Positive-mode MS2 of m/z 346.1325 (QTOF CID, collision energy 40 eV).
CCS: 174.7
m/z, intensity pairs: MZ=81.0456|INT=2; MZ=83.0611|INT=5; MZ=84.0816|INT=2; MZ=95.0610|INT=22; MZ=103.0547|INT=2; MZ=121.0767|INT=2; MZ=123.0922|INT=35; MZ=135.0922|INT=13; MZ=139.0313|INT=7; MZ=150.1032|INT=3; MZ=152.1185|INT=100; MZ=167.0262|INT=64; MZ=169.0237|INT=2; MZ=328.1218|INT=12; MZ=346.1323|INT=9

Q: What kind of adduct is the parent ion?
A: [M+H]+
Q: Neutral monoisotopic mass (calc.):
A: 345.1244
Q: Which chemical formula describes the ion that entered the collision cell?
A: C18H21ClN3O2+
Q: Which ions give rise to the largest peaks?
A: 328.1218 C18H19ClN3O+, 167.0262 C9H8ClO+, 152.1185 C8H14N3+, 139.0313 C8H8Cl+, 135.0922 C8H11N2+, 123.0922 C7H11N2+, 95.0610 C5H7N2+, 83.0611 C4H7N2+
Q: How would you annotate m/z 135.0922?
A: C8H11N2+
Q: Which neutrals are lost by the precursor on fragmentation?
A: H2O (water) to 328.1218
Q: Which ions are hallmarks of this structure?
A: 84.0816 = tetrahydropyridinium (piperidine type)
Q: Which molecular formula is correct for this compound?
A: C18H20ClN3O2
Q: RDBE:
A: 10
Q: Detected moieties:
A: amide; benzene ring; piperidine; imidazole; aryl chloride
Q: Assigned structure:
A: O=C(Cc1cc(Cl)cc2c1OCC2)N1CCCC(c2ncc[nH]2)C1
Q: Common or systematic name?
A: 2-(5-chloro-2,3-dihydro-1-benzofuran-7-yl)-1-[3-(1H-imidazol-2-yl)piperidin-1-yl]ethan-1-one
